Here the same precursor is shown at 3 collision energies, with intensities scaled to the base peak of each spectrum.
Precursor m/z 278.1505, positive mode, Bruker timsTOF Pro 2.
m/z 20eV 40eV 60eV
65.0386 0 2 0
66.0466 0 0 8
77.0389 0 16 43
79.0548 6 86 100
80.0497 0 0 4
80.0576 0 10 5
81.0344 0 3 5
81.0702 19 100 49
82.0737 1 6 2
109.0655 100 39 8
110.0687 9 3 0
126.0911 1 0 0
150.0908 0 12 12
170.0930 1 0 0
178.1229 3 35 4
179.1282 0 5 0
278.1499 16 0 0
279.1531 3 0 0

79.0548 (C6H7+) becomes the base peak at high energy, while 109.0655 (C7H9O+) holds that role at low energy.
ADDUCT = [M+H]+
FRAGMENTS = 178.1229 C11H16NO+; 150.0908 C9H12NO+; 109.0655 C7H9O+; 81.0702 C6H9+; 79.0548 C6H7+; 77.0389 C6H5+
FORMULA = C14H19N3O3
SMILES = C(=O)(NC1COCC1Oc1cn[nH]c1)C(C)=C1CCC1
NAME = 2-cyclobutylidene-N-[(3S,4S)-4-(1H-pyrazol-4-yloxy)oxolan-3-yl]propanamide
